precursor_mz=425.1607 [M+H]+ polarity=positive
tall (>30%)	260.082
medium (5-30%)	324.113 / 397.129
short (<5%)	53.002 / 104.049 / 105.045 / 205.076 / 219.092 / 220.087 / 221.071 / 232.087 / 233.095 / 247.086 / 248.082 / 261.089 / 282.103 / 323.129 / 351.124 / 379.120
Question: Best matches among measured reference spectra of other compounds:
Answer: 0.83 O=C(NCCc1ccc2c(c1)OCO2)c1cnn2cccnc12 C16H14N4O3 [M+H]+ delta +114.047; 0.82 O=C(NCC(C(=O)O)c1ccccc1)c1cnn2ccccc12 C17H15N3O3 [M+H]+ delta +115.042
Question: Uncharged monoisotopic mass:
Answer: 424.1535
Question: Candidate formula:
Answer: C25H20N4O3
Question: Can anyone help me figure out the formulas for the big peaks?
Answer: 397.129 C23H17N4O3+; 351.124 C22H15N4O+; 260.082 C16H10N3O+
Question: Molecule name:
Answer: ETHYL 3-[2-PHENYL-4-(PYRIDIN-4-YL)PYRIMIDINE-5-AMIDO]BENZOATE
Question: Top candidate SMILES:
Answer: CCOC(=O)c1cccc(NC(=O)c2cnc(-c3ccccc3)nc2-c2ccncc2)c1
Question: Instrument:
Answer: Orbitrap ID-X
Question: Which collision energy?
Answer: 60% (normalized)
